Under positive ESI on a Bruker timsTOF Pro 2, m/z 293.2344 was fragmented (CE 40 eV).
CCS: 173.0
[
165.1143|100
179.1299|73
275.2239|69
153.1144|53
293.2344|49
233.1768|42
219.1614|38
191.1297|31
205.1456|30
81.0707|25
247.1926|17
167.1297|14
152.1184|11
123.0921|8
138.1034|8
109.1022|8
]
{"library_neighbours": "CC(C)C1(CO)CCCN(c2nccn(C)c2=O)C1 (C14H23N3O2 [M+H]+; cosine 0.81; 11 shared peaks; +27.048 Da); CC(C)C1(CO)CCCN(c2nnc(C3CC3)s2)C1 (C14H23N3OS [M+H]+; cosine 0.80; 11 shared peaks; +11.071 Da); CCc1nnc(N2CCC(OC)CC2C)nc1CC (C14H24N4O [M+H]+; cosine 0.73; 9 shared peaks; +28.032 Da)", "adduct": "[M+H]+", "neutral_mass": "292.2263", "candidate_formulas": "C16H28N4O (+2.8 ppm), C15H33ClN2O (-3.5 ppm), C13H32N4OS (-8.8 ppm); 7 CHNOPSFCl formulas within 10 ppm", "formula": "C16H28N4O", "neutral_losses": "H2O (water) to 275.2239", "smiles": "CCc1nnc(N2CCCC(CO)(C(C)C)C2)nc1CC"}
